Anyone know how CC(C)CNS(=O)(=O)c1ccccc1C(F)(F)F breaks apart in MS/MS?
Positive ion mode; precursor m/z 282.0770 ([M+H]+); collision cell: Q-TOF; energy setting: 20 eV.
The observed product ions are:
masses <- c(186.003, 206.009, 165.996, 208.989, 102.034, 226.015, 130.040)
heights <- c(100, 57, 16, 6, 4, 4, 2)
label <- c("C7H5FNO2S+", "C7H6F2NO2S+", "C7H4NO2S+", "C7H4F3O2S+", NA, "C7H7F3NO2S+", NA)
Collision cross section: 152.0
